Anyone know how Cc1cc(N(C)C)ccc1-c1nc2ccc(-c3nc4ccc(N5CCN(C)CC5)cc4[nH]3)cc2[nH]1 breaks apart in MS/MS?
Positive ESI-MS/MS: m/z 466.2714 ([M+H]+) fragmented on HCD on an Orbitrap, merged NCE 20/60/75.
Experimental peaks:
- LARGE: 466.2719 [C28H32N7+]
- MEDIUM: 58.0650 [C3H8N+]; 72.0806 [C4H10N+]; 391.1676 [C24H19N6+]; 393.1840 [C24H21N6+]; 395.1993 [C24H23N6+]; 409.2164 [C25H25N6+]; 450.2419 [C27H28N7+]
